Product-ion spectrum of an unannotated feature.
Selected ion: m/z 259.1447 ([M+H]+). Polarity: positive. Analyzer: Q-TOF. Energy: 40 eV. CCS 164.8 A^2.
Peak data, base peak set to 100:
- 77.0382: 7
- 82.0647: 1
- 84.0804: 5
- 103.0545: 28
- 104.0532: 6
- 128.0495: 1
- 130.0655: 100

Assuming [M+H]+, subtracting the adduct gives 259.1447 - 1.0073 = 258.1374 Da for the neutral.
The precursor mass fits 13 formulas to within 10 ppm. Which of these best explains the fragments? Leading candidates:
C6H20FN6O2P +1.9 ppm, 90%
C15H18N2O2 +2.3 ppm, 96%
C8H15FN8O +8.3 ppm, 96%
Rather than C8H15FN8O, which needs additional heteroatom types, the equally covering C15H18N2O2 is selected (+2.3 ppm, RDBE 8).
Working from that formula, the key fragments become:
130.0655 C9H8N+, loss of C6H11NO2
103.0545 C8H7+, loss of C7H12N2O2
84.0804 C5H10N+, loss of C10H9NO2
77.0382 C6H5+, loss of C9H14N2O2; phenyl
Fragments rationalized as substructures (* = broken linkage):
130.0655 *Cc1ccc(C)c(C#N)c1
103.0545 *Cc1ccc(C)c(*)c1
84.0804 *N1CCCC1(*)C
This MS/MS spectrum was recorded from c1c(CN2CCCC2(C)C(=O)O)ccc(C)c1C#N, which has the formula C15H18N2O2.
Heads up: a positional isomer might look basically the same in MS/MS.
